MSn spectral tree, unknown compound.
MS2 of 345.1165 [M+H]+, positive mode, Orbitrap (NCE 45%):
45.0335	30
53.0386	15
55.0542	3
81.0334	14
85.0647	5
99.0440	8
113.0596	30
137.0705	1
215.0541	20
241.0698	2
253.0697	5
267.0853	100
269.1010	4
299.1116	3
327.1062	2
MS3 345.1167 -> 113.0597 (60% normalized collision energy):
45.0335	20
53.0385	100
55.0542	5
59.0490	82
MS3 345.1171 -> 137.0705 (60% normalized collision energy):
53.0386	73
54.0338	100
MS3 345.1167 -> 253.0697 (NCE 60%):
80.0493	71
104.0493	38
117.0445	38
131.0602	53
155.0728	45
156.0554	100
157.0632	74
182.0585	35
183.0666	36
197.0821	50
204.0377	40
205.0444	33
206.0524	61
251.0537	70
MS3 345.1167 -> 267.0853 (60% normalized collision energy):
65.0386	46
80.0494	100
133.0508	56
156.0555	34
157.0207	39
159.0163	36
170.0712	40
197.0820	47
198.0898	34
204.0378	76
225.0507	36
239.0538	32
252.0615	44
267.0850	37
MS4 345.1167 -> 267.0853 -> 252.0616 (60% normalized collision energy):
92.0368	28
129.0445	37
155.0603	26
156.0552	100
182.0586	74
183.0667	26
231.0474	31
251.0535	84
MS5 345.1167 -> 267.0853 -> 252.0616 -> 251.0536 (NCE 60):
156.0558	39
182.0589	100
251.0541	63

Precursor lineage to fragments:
C14H16F3N4O3+ -(C8H7F3N4O)-> C6H9O2+
C14H16F3N4O3+ -(C3H8O3)-> C11H8F3N4+
C14H16F3N4O3+ -(C2H6O3)-> C12H10F3N4+ -(CH3)-> C11H7F3N4+ -(H)-> C11H6F3N4+
Determine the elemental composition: C14H15F3N4O3. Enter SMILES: FC(F)(F)c1cc2c(N3CCC(COC)(C(=O)O)C3)nccn2n1.
